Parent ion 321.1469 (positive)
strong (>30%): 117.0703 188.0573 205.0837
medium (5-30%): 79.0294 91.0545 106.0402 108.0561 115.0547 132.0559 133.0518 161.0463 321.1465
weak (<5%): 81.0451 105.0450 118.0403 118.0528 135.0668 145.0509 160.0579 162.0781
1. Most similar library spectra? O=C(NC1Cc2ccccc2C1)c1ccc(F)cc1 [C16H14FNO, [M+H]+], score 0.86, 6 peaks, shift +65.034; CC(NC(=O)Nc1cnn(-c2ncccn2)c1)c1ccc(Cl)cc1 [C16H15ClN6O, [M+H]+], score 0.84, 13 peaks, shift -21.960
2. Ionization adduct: [M+H]+
3. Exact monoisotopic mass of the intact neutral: 320.1386
4. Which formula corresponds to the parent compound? C17H16N6O
5. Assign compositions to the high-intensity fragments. 205.0837 C8H9N6O+; 188.0573 C8H6N5O+; 117.0703 C9H9+; 115.0547 C9H7+; 79.0294 C4H3N2+
6. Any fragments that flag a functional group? 91.0545 = benzyl/tropylium
7. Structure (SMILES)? O=C(Nc1cnn(-c2ncccn2)c1)NC1CCc2ccccc21
8. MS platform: Bruker timsTOF Pro 2
9. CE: stepped 20/40/60 eV
10. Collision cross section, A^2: 180.0
